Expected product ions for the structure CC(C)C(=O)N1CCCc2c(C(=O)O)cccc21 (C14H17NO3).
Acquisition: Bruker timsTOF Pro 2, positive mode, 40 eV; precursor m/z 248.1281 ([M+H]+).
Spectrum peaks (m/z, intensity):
77.0392, 0.04 (C6H5+); 79.0551, 0.02 (C6H7+); 104.0495, 0.03 (C7H6N+); 106.0655, 1.00 (C7H8N+); 132.0453, 0.02 (C8H6NO+); 132.0814, 0.10 (C9H10N+); 133.0887, 0.10 (C9H11N+); 134.0972, 0.12 (C9H12N+); 150.0557, 0.68 (C8H8NO2+); 160.0764, 0.09 (C10H10NO+); 178.0871, 0.05 (C10H12NO2+)
CCS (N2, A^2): 155.0
